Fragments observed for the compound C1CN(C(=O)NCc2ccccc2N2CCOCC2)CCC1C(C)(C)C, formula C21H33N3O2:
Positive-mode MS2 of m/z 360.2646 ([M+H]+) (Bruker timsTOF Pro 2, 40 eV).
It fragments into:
- 118.066, 3 [C8H8N+]
- 146.097, 10 [C10H12N+]
- 148.113, 9 [C10H14N+]
- 164.108, 7 [C10H14NO+]
- 168.139, 17 [C10H18NO+]
- 176.108, 100 [C11H14NO+]
- 219.114, 15 [C12H15N2O2+]
